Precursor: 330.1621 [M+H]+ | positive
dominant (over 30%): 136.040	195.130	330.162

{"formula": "C18H20FN3O2", "groups": "amide, tertiary amine, benzene ring, pyridine, piperazine, aryl fluoride", "smiles": "c1ccc(F)cc1CN1CCN(C(=O)c2c[nH]c(=O)cc2C)CC1", "instrument": "Bruker timsTOF Pro 2", "collision_energy": "20 eV", "ccs": "184.3"}
